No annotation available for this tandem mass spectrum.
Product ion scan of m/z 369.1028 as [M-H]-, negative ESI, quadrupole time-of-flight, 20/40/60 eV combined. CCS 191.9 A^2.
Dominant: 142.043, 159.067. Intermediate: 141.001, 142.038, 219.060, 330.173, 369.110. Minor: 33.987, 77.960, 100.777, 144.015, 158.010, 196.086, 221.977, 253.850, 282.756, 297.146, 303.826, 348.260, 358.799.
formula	C18H18N4O3S
name	2-(propane-2-sulfonyl)-N-[3-(4H-1,2,4-triazol-3-yl)phenyl]benzamide
smiles	C(C)(C)S(=O)(=O)c1ccccc1C(=O)Nc1cccc(-c2ncn[nH]2)c1
